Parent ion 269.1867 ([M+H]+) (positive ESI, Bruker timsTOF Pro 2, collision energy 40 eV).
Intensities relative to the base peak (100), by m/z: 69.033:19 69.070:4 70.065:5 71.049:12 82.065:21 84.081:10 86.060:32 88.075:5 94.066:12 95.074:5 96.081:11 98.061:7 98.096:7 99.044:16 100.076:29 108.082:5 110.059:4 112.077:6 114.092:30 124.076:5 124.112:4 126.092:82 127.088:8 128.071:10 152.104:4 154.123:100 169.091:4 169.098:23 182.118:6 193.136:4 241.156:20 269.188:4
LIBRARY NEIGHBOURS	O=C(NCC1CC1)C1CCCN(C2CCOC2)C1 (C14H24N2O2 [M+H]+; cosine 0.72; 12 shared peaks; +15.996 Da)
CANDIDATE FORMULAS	C11H25FN2O4 (-1.5 ppm), C14H24N2O3 (+2.7 ppm), C12H21FN6 (-6.5 ppm), C14H24F4 (-7.4 ppm), C14H27ClF2 (+9.3 ppm); 10 CHNOPSFCl formulas within 10 ppm
FORMULA	C14H24N2O3
FRAGMENTS	154.123 C9H16NO+; 126.092 C7H12NO+; 114.092 C6H12NO+; 100.076 C5H10NO+; 86.060 C4H8NO+
DIAGNOSTIC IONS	100.076 = methylene-morpholinium
SMILES	C1COCCN1C1CCN(C(=O)C2(C)COC2)C1C
